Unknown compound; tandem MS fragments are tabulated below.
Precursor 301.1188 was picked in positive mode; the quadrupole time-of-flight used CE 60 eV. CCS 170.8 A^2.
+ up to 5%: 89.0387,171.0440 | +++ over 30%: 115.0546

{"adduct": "[M+H]+", "formula": "C16H16N2O4", "groups": "amide, alcohol, benzene ring, pyrrolidine, furan", "smiles": "NC(=O)C1(O)CCN(C(=O)c2ccc(-c3ccccc3)o2)C1"}
